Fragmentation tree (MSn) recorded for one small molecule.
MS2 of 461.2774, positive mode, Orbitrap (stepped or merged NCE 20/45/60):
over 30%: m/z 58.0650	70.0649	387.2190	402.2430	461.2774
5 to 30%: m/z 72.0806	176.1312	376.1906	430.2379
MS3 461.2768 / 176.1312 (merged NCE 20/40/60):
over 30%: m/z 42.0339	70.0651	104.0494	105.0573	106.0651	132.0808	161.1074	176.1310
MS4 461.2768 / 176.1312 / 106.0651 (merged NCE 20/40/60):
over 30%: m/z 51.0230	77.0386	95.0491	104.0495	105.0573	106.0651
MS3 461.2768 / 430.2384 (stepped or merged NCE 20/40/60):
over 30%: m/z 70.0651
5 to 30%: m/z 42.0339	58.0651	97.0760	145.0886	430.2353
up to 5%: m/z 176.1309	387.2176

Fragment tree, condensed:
C25H33N8O+, minus C14H17N6O gives C11H16N2+, minus C4H8N gives C7H8N+
{"adduct": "[M+H]+", "formula": "C25H32N8O", "class": "Organoheterocyclic compounds > Diazinanes > Piperazines", "name": "Milciclib", "smiles": "c1cc(N2CCN(C)CC2)ccc1Nc1ncc2c(n1)-c1c(c(C(=O)NC)nn1C)C(C)(C)C2"}
